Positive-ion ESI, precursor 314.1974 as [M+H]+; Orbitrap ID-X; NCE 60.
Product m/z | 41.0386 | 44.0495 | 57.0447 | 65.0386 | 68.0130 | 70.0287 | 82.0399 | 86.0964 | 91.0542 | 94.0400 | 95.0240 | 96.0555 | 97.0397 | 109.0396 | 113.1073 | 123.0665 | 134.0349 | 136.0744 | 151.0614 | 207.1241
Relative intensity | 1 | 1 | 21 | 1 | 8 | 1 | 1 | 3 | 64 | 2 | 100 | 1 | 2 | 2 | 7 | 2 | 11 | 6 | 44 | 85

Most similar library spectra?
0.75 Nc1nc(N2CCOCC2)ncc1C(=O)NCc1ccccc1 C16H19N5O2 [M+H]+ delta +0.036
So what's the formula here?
C17H23N5O
Identify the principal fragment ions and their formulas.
207.1241 C10H15N4O+, 151.0614 C6H7N4O+, 91.0542 C7H7+
Identified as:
4-AMINO-N-BENZYL-2-[BUTYL(METHYL)AMINO]PYRIMIDINE-5-CARBOXAMIDE
Identify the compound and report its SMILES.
CCCCN(C)c1ncc(C(=O)NCc2ccccc2)c(N)n1
